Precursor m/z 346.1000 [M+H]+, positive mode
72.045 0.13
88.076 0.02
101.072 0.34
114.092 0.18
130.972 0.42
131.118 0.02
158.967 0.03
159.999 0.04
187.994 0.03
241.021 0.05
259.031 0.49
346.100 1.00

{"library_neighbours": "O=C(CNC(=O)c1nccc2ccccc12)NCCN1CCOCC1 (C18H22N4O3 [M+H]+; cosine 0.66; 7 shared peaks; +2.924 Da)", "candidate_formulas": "C11H18ClF6NO2 (-0.9 ppm), C14H20ClN3O3S (+3.9 ppm), C9H20FN5O4S2 (-3.9 ppm), C23H11N3O (+7.3 ppm); 88 CHNOPSFCl formulas within 10 ppm", "formula": "C14H20ClN3O3S", "smiles": "O=C(CNC(=O)Cc1ccc(Cl)s1)NCCN1CCOCC1", "instrument": "Bruker timsTOF Pro 2", "collision_energy": "20/40/60 eV combined"}
